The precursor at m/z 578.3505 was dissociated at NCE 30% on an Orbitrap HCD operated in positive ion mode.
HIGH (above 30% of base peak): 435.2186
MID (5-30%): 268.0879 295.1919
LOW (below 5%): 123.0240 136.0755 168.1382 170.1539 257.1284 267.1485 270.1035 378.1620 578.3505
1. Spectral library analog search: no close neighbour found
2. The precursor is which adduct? [M+H]+
3. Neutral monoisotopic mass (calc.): 577.3428
4. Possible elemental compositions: C33H44FN5O3 (+0.7 ppm), C27H50Cl2FN7O (-1.0 ppm), C27H49ClFN5O5 (+4.5 ppm); 101 CHNOPSFCl formulas within 5 ppm
5. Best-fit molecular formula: C33H44FN5O3
6. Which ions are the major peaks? 435.2186 C25H28FN4O2+, 295.1919 C18H23N4+, 268.0879 C15H11FN3O+
7. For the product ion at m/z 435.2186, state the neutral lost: C8H17NO
8. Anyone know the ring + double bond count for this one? 14
9. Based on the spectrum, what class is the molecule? Benzene and substituted derivatives / Benzoic acids and derivatives
10. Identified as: Belizatinib
11. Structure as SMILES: CC(C)NC(=O)C1CCC(n2c(NC(=O)c3ccc(F)cc3)nc3ccc(CN4CCC(C(C)(C)O)CC4)cc32)CC1
